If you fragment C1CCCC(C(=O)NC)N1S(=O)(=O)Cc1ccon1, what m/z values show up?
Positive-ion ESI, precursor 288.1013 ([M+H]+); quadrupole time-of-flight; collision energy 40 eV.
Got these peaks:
+ ≤ 5 % | 80.049 [C5H6N+]; 137.072; 137.107
++ 5–30 % | 68.050 [C4H6N+]; 82.029 [C4H4NO+]; 82.065 [C5H8N+]; 143.119 [C7H15N2O+]; 165.103
+++ > 30 % | 83.073 [C5H9N+]; 84.081 [C5H10N+]; 96.081 [C6H10N+]
Collision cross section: 156.7
